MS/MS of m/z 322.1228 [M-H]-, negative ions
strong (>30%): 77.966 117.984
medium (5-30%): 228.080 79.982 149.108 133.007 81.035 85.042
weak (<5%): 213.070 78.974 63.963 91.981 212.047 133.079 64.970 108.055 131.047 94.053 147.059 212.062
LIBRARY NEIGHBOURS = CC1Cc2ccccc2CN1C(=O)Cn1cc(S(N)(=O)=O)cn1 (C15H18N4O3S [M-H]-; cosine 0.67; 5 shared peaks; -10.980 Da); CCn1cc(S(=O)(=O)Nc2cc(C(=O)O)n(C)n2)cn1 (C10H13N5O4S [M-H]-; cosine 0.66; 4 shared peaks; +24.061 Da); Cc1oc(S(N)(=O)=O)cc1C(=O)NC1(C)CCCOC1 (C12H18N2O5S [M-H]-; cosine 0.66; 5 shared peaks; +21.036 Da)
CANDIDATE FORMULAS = C15H21N3O3S (-0.9 ppm), C13H15F2N7O (-1.7 ppm), C16H22NO4P (+4.4 ppm), C12H22ClF4NO2 (+7.9 ppm); 43 CHNOPSFCl formulas within 10 ppm
FORMULA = C15H21N3O3S
FRAGMENTS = 228.080 C9H14N3O2S-, 79.982 H2NO2S-, 77.966 NO2S-
SMILES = Cn1cc(S(=O)(=O)NCCc2ccco2)c(C2CCCC2)n1
NAME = 3-cyclopentyl-N-[2-(furan-2-yl)ethyl]-1-methyl-1H-pyrazole-4-sulfonamide
INSTRUMENT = Bruker timsTOF Pro 2
COLLISION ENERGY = 60 eV
CCS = 180.4
